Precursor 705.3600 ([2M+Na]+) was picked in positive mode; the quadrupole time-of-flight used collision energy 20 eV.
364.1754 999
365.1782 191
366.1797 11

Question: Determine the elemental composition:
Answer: C18H23N5O2
Question: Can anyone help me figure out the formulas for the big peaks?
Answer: 364.1754 C18H23N5NaO2+
Question: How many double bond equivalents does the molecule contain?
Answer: 10
